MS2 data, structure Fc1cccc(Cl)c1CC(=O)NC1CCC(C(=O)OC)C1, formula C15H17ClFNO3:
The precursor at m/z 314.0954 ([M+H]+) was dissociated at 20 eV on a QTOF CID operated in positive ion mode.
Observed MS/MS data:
112.076:100 143.006:4 144.102:7 282.069:6 314.095:7
